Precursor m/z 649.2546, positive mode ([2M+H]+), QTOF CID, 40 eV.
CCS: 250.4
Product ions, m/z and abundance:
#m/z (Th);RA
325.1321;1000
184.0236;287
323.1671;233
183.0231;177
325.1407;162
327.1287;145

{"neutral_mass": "324.1241", "formula": "C16H21ClN2O3", "groups": "amide, tertiary amine, benzene ring, morpholine, pyrrolidine, aryl chloride", "smiles": "C(C)Oc1cc(Cl)ccc1C(=O)N1CC2OCCN(C)C2C1"}
